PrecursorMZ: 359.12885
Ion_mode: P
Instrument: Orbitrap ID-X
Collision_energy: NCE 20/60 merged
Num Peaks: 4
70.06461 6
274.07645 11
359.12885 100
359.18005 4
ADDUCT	[M+Na]+
NEUTRAL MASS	336.1398
FORMULA	C16H18F2N4O2
FRAGMENTS	274.07645 C12H11F2N3NaO+; 70.06461 C4H8N+
DIAGNOSTIC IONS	70.06461 = pyrrolinium (proline/pyrrolidine immonium)
GROUPS	urea; benzene ring; pyrrolidine; aryl fluoride
SMILES	CC(C)NC(=O)N1CCCC1c1nc(-c2ccc(F)cc2F)no1
NAME	2-[3-(2,4-DIFLUOROPHENYL)-1,2,4-OXADIAZOL-5-YL]-N-(PROPAN-2-YL)PYRROLIDINE-1-CARBOXAMIDE
